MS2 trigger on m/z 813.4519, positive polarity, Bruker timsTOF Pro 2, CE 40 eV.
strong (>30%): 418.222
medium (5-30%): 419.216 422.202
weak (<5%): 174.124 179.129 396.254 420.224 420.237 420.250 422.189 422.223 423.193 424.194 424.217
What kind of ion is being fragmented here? [2M+Na]+
What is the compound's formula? C22H29N5O2
What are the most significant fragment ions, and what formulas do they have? 418.222 C22H29N5NaO2+
Predicted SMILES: CC(C)CC(=O)NC(C(=O)N1CCCN(c2cccnn2)CC1)c1ccccc1
